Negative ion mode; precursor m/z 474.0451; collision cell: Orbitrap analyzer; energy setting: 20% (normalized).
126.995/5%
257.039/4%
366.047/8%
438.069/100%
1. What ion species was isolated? [M+Cl]-
2. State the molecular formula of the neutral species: C22H18ClN3O3S
3. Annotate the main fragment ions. 438.069 C22H17ClN3O3S-; 366.047 C19H13ClN3OS-; 126.995 C6H4ClO-
4. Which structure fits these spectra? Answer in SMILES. CC(Oc1cccc(Cl)c1)C(=O)Nc1ccc2c(c1)Sc1ncccc1C(=O)N2C
